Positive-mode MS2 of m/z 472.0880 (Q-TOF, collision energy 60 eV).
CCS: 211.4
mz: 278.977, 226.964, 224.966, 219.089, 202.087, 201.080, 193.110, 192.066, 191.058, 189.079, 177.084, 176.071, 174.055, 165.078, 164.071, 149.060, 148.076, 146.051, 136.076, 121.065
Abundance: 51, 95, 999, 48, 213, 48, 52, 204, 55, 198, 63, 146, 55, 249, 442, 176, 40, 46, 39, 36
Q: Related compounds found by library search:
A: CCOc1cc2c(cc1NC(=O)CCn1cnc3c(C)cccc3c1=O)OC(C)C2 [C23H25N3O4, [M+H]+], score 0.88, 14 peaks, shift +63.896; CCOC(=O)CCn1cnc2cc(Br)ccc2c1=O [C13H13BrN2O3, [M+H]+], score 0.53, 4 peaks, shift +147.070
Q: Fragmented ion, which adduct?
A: [M+H]+
Q: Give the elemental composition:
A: C22H22BrN3O4
Q: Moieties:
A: amide, benzene ring, pyrimidine, aryl bromide
Q: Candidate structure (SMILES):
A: CCOc1cc2c(cc1NC(=O)CCn1cnc3ccc(Br)cc3c1=O)OC(C)C2
